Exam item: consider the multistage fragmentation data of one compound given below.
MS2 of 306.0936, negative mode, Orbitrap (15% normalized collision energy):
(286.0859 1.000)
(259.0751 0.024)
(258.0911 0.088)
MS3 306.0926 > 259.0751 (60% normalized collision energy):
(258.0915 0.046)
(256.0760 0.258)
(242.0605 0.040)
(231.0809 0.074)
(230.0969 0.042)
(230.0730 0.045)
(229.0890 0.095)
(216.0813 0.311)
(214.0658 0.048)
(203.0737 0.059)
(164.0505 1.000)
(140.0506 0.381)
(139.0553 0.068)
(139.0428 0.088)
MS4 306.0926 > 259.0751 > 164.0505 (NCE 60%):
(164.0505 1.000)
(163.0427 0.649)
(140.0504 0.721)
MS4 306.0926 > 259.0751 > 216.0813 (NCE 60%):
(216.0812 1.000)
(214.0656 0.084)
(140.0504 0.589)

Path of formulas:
C19H13FNO2- -(CH2FN)-> C18H11O2-
What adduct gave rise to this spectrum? [M-H]-. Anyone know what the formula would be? C19H14FNO2. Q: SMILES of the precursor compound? N#CCc1ccccc1C#Cc1ccc(CCC(=O)O)c(F)c1.
